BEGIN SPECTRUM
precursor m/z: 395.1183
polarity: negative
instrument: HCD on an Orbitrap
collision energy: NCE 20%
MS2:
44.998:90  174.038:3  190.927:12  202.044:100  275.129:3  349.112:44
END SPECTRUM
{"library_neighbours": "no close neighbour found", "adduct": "[M+HCOO]-", "formula": "C19H18N4OS", "precursor_ion": "C20H19N4O3S-", "fragments": "349.112 C19H17N4OS-, 202.044 C10H8N3S-", "smiles": "Cc1ccc(CNC(=O)CSc2ccc(-c3ccncc3)nn2)cc1"}
